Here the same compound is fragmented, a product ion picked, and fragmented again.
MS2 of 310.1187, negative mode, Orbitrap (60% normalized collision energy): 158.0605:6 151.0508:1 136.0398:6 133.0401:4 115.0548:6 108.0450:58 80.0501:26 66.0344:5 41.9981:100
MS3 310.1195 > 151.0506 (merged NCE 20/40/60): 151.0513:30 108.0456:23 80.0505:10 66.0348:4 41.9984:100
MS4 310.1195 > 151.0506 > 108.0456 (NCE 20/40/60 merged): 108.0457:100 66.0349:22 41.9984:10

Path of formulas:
C17H16N3O3- -(C10H9NO)-> C7H7N2O2- -(CHNO)-> C6H6NO-
Question: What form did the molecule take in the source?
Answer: [M-H]-
Question: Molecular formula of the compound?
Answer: C17H17N3O3
Question: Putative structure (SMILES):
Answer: O=C(c1cc(C)[nH]c(=O)c1)N1Cc2ccccc2CC1C(N)=O
